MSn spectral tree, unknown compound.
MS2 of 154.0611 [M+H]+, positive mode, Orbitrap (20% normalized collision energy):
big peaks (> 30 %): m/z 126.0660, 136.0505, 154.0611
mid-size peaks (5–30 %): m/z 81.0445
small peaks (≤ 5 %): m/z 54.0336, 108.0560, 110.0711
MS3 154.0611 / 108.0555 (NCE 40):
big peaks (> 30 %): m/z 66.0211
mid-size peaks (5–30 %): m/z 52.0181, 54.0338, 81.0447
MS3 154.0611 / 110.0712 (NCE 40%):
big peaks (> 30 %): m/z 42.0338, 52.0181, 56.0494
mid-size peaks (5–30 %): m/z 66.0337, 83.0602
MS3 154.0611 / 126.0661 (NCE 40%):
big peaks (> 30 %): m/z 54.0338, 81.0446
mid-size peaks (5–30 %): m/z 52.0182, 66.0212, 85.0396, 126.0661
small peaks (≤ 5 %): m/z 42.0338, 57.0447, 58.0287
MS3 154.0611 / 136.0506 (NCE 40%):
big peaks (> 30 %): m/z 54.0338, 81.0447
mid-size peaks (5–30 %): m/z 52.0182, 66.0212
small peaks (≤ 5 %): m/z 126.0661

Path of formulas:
C6H8N3O2+, minus CH2O2 gives C5H6N3+
C6H8N3O2+, minus CO2 gives C5H8N3+
C6H8N3O2+, minus CO gives C5H8N3O+
C6H8N3O2+, minus H2O gives C6H6N3O+
{"formula": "C6H7N3O2", "smiles": "CNc1cnc(C(=O)O)cn1"}
